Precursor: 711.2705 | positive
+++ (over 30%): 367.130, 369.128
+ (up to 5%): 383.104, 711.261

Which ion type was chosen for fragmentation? [2M+Na]+
Candidate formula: C18H21ClN4O
MS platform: Bruker timsTOF Pro 2
Energy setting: 20 eV
CCS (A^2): 259.4
